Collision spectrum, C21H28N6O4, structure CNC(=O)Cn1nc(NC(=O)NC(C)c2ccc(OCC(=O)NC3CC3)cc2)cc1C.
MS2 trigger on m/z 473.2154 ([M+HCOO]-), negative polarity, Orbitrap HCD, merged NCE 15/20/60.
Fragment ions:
intense, 30-100%: 427.210; 167.093 [C7H11N4O-]; 44.998; 41.998 [CNO-]. moderate, 5-30%: 108.056 [C5H6N3-]; 95.048 [C4H5N3-]; 259.108 [C14H15N2O3-]; 110.072 [C5H8N3-].
